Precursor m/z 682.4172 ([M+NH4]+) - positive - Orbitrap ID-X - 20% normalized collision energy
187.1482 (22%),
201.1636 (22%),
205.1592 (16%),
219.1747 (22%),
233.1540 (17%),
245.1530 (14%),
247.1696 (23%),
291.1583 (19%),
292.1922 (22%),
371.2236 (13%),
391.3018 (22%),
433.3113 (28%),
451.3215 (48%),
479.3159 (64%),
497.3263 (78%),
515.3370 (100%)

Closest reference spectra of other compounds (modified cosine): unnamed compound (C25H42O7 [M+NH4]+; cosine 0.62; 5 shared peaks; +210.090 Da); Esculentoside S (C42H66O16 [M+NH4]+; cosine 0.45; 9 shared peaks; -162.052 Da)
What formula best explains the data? C36H56O11
Give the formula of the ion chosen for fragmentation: C36H60NO11+
Compound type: Lipids and lipid-like molecules > Prenol lipids > Triterpenoids
npclassifier: Terpenoids / Triterpenoids
Structure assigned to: Esculentoside B
Suggested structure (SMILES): COC(=O)C1(C)CCC2(C(=O)O)CCC3(C)C(=CCC4C5(C)CC(O)C(OC6OCC(O)C(O)C6O)C(C)(CO)C5CCC43C)C2C1
Which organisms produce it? Phytolacca americana, Phytolacca acinosa, Phytolacca tetramera, Phytolacca thyrsiflora, among others
